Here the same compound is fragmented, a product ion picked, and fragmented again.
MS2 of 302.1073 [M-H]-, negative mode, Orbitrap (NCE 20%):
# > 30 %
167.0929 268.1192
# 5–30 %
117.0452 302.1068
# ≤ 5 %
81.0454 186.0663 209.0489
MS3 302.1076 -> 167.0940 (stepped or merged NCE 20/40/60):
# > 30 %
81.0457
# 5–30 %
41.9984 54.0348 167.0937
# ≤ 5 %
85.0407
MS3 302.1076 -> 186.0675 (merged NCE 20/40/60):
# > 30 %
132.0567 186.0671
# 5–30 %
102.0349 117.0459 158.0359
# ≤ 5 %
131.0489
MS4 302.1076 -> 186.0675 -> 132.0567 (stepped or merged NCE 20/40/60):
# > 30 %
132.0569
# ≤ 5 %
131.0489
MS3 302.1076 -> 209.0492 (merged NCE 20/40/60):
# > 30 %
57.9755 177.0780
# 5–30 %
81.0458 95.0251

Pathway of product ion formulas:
C14H16N5OS- -(C7H5NS)-> C7H11N4O-
C14H16N5OS- -(C6H7N)-> C8H9N4OS-
1. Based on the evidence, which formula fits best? C14H17N5OS
2. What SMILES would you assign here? Cc1cnn(CCC(=O)NNC(=S)Nc2ccccc2)c1
3. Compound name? 2-[3-(4-methyl-1H-pyrazol-1-yl)propanoyl]-N-phenylhydrazinecarbothioamide
